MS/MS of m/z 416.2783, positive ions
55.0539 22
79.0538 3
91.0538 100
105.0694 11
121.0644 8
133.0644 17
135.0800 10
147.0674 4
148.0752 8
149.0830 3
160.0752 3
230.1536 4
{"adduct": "[M+H]+", "neutral_mass": "415.2723", "formula": "C25H37NO4", "precursor_ion": "C25H38NO4+", "fragments": "148.0752 C9H10NO+; 147.0674 C9H9NO+; 135.0800 C9H11O+; 133.0644 C9H9O+; 121.0644 C8H9O+; 105.0694 C8H9+; 91.0538 C7H7+; 55.0539 C4H7+", "class": "Benzyl alcohols", "smiles": "OCc1cc(C(O)CNCCCCCCOCCCCc2ccccc2)ccc1O", "name": "salmeterol", "instrument": "Orbitrap ID-X", "collision_energy": "NCE 60"}
